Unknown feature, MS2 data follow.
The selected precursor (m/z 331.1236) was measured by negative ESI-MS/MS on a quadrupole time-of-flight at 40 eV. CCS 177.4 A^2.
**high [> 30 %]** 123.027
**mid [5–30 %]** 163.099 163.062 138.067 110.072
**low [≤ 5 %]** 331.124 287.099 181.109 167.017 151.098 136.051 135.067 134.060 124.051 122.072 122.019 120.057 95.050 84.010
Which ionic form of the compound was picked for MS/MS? [M-H]-
Neutral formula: C16H20N4O2S
What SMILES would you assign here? CCc1n[nH]c(C2CN(C(=O)c3sccc3C3CC3)CCO2)n1
Identify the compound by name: 4-(3-cyclopropylthiophene-2-carbonyl)-2-(3-ethyl-1H-1,2,4-triazol-5-yl)morpholine
